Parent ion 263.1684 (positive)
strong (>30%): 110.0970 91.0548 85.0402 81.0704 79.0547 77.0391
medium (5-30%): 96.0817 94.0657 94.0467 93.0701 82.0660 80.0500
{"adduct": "[M+H]+", "formula": "C11H20F2N4O", "precursor_ion": "C11H21F2N4O+", "fragments": "85.0402 C3H5N2O+, 81.0704 C6H9+, 77.0391 C6H5+", "smiles": "C1N(C(=O)NCC(F)(F)CN)CC(N)C12CCC2", "instrument": "Bruker timsTOF Pro 2", "collision_energy": "60 eV", "ccs": "162.5"}
